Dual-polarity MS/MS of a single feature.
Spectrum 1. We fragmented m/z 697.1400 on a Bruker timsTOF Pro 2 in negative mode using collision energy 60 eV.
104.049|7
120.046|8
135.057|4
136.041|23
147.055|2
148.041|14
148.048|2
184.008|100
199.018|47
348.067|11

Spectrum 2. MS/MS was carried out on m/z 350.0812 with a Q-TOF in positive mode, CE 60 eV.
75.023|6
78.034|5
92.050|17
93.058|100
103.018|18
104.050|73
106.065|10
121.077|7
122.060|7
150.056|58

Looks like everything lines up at 349.0736 from 697.1400 as [2M-H]-; 349.0739 from 350.0812 as [M+H]+ neutral.
Based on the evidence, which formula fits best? C15H15N3O5S. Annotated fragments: from the [M+H]+ precursor, 150.056 C8H8NO2+, 104.050 C7H6N+, 103.018 C7H3O+, 93.058 C6H7N+, 92.050 C6H6N+. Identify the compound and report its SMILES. NC(=O)c1ccc(S(=O)(=O)NC(Cc2ccncc2)C(=O)O)cc1.
